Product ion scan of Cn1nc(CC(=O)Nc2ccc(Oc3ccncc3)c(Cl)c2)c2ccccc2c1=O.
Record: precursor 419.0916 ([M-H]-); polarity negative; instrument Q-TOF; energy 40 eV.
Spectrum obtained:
strong (>30%): 102.0342 158.0481 173.0713
weak (<5%): 144.0448
